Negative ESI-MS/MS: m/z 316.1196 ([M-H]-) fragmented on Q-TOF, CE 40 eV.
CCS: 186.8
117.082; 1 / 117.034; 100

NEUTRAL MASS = 317.1263
CANDIDATE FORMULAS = C18H23NS2 (-1.0 ppm), C17H19NO5 (+1.7 ppm), C16H20N3O2P (-7.7 ppm), C15H18F3NO3 (+9.5 ppm), C12H23Cl2F2N3 (+10.0 ppm); 44 CHNOPSFCl formulas within 10 ppm
FORMULA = C17H19NO5
SMILES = O=C(O)CCN(C(=O)c1coc2ccccc12)C1CCOCC1
NAME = 3-[1-(1-benzofuran-3-yl)-N-(oxan-4-yl)formamido]propanoic acid
